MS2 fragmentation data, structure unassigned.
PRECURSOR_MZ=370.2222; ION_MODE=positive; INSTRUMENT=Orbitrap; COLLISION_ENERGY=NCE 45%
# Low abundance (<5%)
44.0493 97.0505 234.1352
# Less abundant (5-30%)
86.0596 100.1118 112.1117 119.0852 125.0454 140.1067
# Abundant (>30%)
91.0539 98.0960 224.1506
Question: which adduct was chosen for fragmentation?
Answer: [M+H]+
Question: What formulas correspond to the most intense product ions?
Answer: 224.1506 C10H18N5O+; 98.0960 C6H12N+; 91.0539 C7H7+
Question: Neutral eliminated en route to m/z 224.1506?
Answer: C10H10O
Question: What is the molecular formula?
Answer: C20H27N5O2
Question: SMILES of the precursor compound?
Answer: CCC(C(=O)Nc1ncn(CC(=O)N2CCCCCC2)n1)c1ccccc1
Question: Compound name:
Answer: N-{1-[2-(azepan-1-yl)-2-oxoethyl]-1H-1,2,4-triazol-3-yl}-2-phenylbutanamide
